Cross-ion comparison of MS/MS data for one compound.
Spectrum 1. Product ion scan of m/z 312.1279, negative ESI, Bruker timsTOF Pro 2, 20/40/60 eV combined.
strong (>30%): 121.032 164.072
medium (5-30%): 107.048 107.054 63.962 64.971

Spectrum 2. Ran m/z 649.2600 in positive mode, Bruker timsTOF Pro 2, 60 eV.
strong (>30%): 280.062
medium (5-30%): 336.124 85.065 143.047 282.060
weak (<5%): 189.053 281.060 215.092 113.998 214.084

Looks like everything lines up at 313.1352 from 312.1279 as [M-H]-, 313.1354 from 649.2600 as [2M+Na]+ neutral.
Composition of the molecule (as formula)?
C15H23NO4S
Fragment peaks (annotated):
from the [2M+Na]+ precursor, 336.124 C15H23NNaO4S+, 280.062 C11H15NNaO4S+, 143.047 C8H8NaO+
2D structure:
Cc1ccc(OCC(=O)NCCS(=O)(=O)C(C)(C)C)cc1
